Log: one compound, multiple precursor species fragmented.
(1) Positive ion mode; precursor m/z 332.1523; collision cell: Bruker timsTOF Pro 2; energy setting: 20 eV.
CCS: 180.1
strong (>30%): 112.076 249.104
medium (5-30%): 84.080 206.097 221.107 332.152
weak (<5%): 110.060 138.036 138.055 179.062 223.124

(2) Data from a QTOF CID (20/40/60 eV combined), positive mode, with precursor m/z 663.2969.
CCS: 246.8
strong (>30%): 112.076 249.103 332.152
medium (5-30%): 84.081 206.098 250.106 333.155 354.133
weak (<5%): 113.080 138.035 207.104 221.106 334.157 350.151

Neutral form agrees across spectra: 331.1450 from 332.1523 as [M+H]+; 331.1448 from 663.2969 as [2M+H]+.
Q: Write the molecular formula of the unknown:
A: C16H18FN5O2
Q: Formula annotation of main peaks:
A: from the [2M+H]+ precursor, 332.152 C16H19FN5O2+; 249.103 C13H14FN2O2+; 112.076 C6H10NO+; 84.081 C5H10N+
Q: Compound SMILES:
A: O=C(Nc1cccc(F)c1)C1CCN(C(=O)Nc2cn[nH]c2)CC1
